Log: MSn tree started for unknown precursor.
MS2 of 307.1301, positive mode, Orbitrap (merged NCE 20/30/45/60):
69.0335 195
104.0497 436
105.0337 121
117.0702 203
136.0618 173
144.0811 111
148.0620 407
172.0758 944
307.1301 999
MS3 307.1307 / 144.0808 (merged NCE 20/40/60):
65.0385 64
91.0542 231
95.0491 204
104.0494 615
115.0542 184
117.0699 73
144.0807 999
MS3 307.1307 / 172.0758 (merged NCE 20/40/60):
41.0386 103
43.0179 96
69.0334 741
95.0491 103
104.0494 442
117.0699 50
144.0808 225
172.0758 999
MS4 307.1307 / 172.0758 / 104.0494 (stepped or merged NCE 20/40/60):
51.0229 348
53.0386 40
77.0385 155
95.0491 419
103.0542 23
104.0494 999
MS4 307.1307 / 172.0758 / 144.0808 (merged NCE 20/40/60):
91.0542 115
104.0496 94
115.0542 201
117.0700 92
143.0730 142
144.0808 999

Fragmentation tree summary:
C16H15N6O+, minus C6H5N5O gives C10H10N+
C16H15N6O+, minus C5H5N5 gives C11H10NO+, minus CO gives C10H10N+
adduct: [M+H]+
formula: C16H14N6O
smiles: c1ccc(-c2nc(CCNc3ncnc4[nH]ncc34)co2)cc1
